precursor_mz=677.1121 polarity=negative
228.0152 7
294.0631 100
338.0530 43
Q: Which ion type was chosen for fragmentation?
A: [2M-H]-
Q: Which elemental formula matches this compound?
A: C15H17NO4S2
Q: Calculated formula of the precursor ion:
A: C30H33N2O8S4-
Q: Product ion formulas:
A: 338.0530 C15H16NO4S2-; 294.0631 C14H16NO2S2-
Q: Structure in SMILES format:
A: Cc1cc(S(=O)(=O)N2CC3C4C=CC(C4)C3C2)sc1C(=O)O
Q: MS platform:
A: Bruker timsTOF Pro 2
Q: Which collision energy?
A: 20/40/60 eV combined
Q: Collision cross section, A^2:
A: 242.9
